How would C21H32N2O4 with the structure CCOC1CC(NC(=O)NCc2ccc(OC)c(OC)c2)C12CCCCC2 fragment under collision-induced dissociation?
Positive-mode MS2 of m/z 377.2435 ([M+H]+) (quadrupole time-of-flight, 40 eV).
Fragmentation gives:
151.0757 999 C9H11O2+
121.1017 164 C9H13+
93.0707 93 C7H9+
138.1282 70 C9H16N+
79.0551 60 C6H7+
107.0497 53 C7H7O+
95.0863 33 C7H11+
108.0571 22 C7H8O+
